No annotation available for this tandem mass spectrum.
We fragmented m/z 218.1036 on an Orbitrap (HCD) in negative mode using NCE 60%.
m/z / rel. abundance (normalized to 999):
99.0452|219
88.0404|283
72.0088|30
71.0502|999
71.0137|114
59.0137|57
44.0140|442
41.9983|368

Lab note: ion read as [M-H]-, so M = 218.1036 + 1.0073 = 219.1109 Da.
5 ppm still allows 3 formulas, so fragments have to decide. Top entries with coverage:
C5H13F4N5 +0.8 ppm, 0%
C9H17NO5 +0.9 ppm, 100%
C10H21NS2 -3.0 ppm, 0%
Only C9H17NO5 explains m/z 71.0502, assigning it to C4H7O-; C5H13F4N5 does not.
Top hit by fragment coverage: C9H17NO5 [+0.9 ppm, RDBE 2]
Interpretation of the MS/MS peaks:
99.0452 C5H7O2-, loss of C4H9NO3
88.0404 C3H6NO2-, loss of C6H10O3
71.0502 C4H7O-, loss of C5H9NO4
44.0140 CH2NO-, loss of C8H14O4
41.9983 CNO-, loss of C8H16O4; cyanate
Fragment-to-structure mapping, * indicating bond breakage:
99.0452 *C(=O)C(O)C(*)(C)C
88.0404 *NCCC(=O)O
71.0502 *C(C)(C)CO
Natural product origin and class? Amino acids and Peptides / Small peptides / Dipeptides
Natural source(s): Caenorhabditis elegans
These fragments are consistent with pantothenic acid, C9H17NO5 (CC(C)(CO)C(O)C(=O)NCCC(=O)O).
